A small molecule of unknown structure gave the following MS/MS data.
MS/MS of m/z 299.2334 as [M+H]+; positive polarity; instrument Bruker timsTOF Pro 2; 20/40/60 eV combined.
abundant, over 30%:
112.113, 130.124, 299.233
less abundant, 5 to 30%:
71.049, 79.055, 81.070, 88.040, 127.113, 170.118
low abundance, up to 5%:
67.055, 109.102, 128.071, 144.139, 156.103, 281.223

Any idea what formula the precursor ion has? C16H31N2O3+
Q: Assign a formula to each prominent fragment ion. 130.124 C7H16NO+; 112.113 C7H14N+; 81.070 C6H9+
Interpret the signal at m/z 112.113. C7H14N+
From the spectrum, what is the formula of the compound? C16H30N2O3
Hydrogen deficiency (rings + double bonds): 3
Functional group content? alcohol; urea
Proposed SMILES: C1(O)CCCC1CN(C)C(=O)NC(C)CCC1CCCO1
